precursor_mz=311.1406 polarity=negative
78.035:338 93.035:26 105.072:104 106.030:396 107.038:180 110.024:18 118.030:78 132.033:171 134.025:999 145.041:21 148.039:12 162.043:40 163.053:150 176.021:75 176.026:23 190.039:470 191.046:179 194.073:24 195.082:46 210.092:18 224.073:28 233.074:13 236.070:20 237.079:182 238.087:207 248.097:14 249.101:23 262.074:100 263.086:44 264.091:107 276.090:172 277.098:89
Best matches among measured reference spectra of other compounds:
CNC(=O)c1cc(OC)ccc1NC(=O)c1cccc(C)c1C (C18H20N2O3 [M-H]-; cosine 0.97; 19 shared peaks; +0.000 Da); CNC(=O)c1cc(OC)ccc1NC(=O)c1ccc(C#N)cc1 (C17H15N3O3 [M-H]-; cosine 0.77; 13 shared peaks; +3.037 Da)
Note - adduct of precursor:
[M-H]-
Based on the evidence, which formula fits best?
C18H20N2O3
Moieties:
amide, methoxy, benzene ring
Give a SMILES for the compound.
CNC(=O)c1cc(OC)ccc1NC(=O)c1ccc(C)cc1C
Instrument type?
Bruker timsTOF Pro 2
CE:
60 eV
Collision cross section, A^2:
180.1
